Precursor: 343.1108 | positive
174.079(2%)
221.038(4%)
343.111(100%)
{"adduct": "[M+H]+", "formula": "C18H18N2O3S", "fragments": "221.038 C10H9N2O2S+", "rdbe": "11", "smiles": "c1cc(-c2ccco2)ncc1CNS(=O)(=O)Cc1cccc(C)c1", "instrument": "Orbitrap ID-X", "collision_energy": "NCE 20"}
